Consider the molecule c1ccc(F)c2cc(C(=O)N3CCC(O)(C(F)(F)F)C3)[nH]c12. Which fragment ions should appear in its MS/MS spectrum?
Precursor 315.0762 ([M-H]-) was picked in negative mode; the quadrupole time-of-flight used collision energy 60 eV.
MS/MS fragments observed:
TALL [> 30 %]	114.0356 [C5H5FNO-] / 134.0416 [C8H5FN-]
MEDIUM [5–30 %]	68.9968 [CF3-] / 133.0343 [C5H5F2NO-] / 159.0360 [C9H4FN2-]
SHORT [≤ 5 %]	82.0305 / 110.0258 [C5H4NO2-] / 113.0273 [C8H3N-] / 172.0568 / 190.0672 [C11H9FNO-] / 227.0616 [C13H8FN2O-]
CCS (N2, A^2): 160.2
